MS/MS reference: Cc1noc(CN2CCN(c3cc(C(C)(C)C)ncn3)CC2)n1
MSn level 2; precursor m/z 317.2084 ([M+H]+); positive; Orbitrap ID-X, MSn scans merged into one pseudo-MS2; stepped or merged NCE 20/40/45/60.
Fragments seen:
> m/z = 178.134; int = 1.00; id = C10H16N3+
> m/z = 204.149; int = 0.59; id = C12H18N3+
> m/z = 148.087; int = 0.45; id = C8H10N3+
> m/z = 233.176; int = 0.45; id = C13H21N4+
> m/z = 163.110; int = 0.31; id = C9H13N3+
> m/z = 174.102; int = 0.26; id = C10H12N3+
> m/z = 317.208; int = 0.26; id = C16H25N6O+
> m/z = 189.126; int = 0.20; id = C11H15N3+
